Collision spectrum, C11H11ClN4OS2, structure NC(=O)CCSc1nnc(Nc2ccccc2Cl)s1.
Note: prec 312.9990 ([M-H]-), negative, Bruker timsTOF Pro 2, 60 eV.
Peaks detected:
174.013  0.08 | 151.007  1.00
115.031  0.57 | 89.949  0.05
88.019  0.05
